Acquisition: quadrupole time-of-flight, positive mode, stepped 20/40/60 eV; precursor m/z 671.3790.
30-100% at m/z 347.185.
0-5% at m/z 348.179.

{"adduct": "[2M+Na]+", "neutral_mass": "324.1950", "formula": "C19H24N4O", "fragments": "347.185 C19H24N4NaO+"}
